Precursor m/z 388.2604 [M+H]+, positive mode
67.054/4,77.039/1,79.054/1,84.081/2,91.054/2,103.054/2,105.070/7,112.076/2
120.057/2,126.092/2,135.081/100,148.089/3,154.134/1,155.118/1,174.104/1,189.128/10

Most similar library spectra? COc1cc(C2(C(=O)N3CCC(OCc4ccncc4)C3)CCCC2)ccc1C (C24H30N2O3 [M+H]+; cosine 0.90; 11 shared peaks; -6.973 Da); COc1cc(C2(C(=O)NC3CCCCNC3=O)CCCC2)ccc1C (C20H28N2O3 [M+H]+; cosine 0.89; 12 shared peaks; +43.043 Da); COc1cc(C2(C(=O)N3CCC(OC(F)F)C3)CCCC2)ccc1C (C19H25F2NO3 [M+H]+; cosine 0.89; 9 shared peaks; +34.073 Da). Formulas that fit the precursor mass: C17H36F3N3OS (0.0 ppm), C14H35ClFN7O2 (+1.7 ppm), C22H33N3O3 (+2.4 ppm), C22H36ClF2N (+6.9 ppm), C17H31F2N7O (-7.0 ppm); 31 CHNOPSFCl formulas within 10 ppm. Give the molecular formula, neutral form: C22H33N3O3. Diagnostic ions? 84.081 = tetrahydropyridinium (piperidine type). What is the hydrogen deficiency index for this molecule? 8. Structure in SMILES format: COc1cc(C2(C(=O)N3CCCC(C(=O)NCCN)C3)CCCC2)ccc1C. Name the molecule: N-(2-aminoethyl)-1-[1-(3-methoxy-4-methylphenyl)cyclopentanecarbonyl]piperidine-3-carboxamide. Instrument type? Bruker timsTOF Pro 2. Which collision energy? 60 eV. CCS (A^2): 191.4.
